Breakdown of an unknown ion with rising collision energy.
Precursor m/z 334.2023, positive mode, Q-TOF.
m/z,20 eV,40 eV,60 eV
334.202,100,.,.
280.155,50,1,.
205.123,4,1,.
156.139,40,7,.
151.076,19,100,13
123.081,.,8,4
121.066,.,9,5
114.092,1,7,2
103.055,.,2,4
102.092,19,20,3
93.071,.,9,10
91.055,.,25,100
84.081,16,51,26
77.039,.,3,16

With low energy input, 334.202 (C19H28NO4+) is the prominent product ion; with high energy input, 91.055 (C7H7+) is.
adduct: [M+H]+
formula: C19H27NO4
smiles: COc1cccc(OC)c1CC(=O)N1CCCC(OCC2CC2)C1
